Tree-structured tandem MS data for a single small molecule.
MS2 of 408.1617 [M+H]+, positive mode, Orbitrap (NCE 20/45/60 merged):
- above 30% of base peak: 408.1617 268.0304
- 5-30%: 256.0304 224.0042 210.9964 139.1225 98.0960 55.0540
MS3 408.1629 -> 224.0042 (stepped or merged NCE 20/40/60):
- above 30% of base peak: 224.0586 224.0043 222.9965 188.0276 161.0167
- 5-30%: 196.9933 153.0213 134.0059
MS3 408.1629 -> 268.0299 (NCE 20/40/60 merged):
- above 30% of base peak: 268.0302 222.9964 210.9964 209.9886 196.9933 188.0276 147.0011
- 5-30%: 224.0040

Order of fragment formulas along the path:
C19H27ClN5OS+ -(C10H20N2O)-> C9H7ClN3S+
C19H27ClN5OS+ -(C8H16N2)-> C11H11ClN3OS+
FORMULA: C19H26ClN5OS
SMILES: Clc1nc(N2CCOCC2)c2sc(CN3CCN(CC4CC4)CC3)cc2n1
